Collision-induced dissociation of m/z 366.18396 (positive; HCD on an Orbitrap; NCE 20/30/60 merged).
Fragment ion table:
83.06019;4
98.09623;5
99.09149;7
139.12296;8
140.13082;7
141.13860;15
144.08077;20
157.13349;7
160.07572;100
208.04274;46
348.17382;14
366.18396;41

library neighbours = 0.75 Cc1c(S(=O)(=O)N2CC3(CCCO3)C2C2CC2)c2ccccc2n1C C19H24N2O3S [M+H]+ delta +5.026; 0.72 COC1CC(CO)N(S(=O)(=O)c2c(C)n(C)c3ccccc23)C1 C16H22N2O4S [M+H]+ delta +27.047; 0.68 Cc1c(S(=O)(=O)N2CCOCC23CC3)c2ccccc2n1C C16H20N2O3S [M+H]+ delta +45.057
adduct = [M+H]+
neutral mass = 365.1773
candidate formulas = C18H27N3O3S (-1.7 ppm), C13H27F4N3O2S (+1.8 ppm), C20H28ClNO3 (+2.5 ppm); 27 CHNOPSFCl formulas within 5 ppm
formula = C18H27N3O3S
fragments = 348.17382 C18H26N3O2S+, 208.04274 C10H10NO2S+, 144.08077 C10H10N+, 141.13860 C8H17N2+, 139.12296 C8H15N2+
rdbe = 7
groups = alcohol, tertiary amine, sulfonamide, benzene ring, indole, piperazine
smiles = Cc1c(S(=O)(=O)N2CCN(CC(C)(C)O)CC2)c2ccccc2n1C
